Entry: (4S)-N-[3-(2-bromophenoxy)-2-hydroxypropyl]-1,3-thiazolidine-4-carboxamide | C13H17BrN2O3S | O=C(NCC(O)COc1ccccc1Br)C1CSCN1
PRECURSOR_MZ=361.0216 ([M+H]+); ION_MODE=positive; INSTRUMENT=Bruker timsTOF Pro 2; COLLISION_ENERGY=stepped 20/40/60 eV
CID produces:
ABUNDANT, 30-100%: 88.0217 246.0138 189.0699
LESS ABUNDANT, 5-30%: 131.0492 361.0200 132.0569 345.0073 260.0106 343.0141 255.9980 102.0558 210.9769 258.0128 343.9909 78.0465
LOW ABUNDANCE, 0-5%: 74.0590
